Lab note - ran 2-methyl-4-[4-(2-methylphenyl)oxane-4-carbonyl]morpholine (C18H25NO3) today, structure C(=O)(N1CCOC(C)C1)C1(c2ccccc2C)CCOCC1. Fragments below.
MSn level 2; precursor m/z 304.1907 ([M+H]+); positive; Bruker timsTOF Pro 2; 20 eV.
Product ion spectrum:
mz,intensity,formula
102.0921,3,C5H12NO+
105.0704,3,C8H9+
131.0860,19,C10H11+
145.1012,6,C11H13+
157.1016,9,C12H13+
175.1124,100,C12H15O+
286.1795,2,C18H24NO2+
304.1911,69,C18H26NO3+
Collision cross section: 163.8
